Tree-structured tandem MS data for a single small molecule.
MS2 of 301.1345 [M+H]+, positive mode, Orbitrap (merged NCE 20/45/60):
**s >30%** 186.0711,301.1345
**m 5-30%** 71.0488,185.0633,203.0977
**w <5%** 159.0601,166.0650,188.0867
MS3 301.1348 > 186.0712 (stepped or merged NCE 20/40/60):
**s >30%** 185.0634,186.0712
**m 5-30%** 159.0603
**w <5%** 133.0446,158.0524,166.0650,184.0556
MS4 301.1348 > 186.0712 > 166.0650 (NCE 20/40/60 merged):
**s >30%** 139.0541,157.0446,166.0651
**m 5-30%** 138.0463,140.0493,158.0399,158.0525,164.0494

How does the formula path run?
C17H18FN2O2+ -(C5H9NO2)-> C12H9FN+ -(FH)-> C12H8N+
formula	C17H17FN2O2
smiles	O=C(NCc1cccnc1-c1ccc(F)cc1)C1CCCO1
name	N-{[2-(4-FLUOROPHENYL)PYRIDIN-3-YL]METHYL}OXOLANE-2-CARBOXAMIDE
